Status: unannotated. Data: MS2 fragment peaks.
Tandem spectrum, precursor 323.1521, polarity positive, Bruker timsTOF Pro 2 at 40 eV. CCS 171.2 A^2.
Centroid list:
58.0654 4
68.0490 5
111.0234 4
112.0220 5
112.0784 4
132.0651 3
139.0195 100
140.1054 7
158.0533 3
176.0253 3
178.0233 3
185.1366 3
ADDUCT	[M+H]+
FORMULA	C15H19FN4O3
GROUPS	amide; phenol; tertiary amine; benzene ring; aryl fluoride
SMILES	CN(C)Cc1nc(C(C)(C)NC(=O)c2ccc(F)cc2O)no1
NAME	N-(2-{5-[(dimethylamino)methyl]-1,2,4-oxadiazol-3-yl}propan-2-yl)-4-fluoro-2-hydroxybenzamide
